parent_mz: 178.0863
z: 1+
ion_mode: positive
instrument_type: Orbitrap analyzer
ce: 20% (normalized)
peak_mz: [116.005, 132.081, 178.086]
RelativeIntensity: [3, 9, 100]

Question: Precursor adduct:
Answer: [M+H]+
Question: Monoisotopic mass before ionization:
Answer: 177.0790
Question: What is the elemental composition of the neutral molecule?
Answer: C10H11NO2
Question: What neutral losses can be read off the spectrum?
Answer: CH2O2 (formic acid (or H2O + CO)) to 132.081
Question: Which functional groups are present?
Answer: carboxylic acid; aniline nitrogen; benzene ring
Question: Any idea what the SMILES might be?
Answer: O=C(O)Cc1ccc2c(c1)NCC2
Question: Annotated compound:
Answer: 2-(2,3-dihydro-1H-indol-6-yl)acetic acid
